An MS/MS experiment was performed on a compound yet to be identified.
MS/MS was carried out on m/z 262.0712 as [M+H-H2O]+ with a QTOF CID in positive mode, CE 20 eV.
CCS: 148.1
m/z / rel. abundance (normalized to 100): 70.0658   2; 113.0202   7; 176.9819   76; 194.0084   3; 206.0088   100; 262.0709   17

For [M+H-H2O]+ the neutral molecule weighs 262.0712 + 17.0033 = 279.0745.
Mass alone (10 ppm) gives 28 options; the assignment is C11H15F2NO3S, error +1.5 ppm, RDBE 4.
Given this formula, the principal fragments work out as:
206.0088 C7H6F2NO2S+, loss of C4H8
176.9819 C6H3F2O2S+, loss of C5H11N
113.0202 C6H3F2+, loss of C5H11NO2S
Substructures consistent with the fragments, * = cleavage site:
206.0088 *CNS(=O)(=O)c1cc(F)cc(F)c1
176.9819 *S(=O)(=O)c1cc(F)cc(F)c1
113.0202 *c1cc(F)cc(F)c1
Record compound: 3,5-difluoro-N-(2-hydroxypentyl)benzene-1-sulfonamide [C11H15F2NO3S] CCCC(O)CNS(=O)(=O)c1cc(F)cc(F)c1
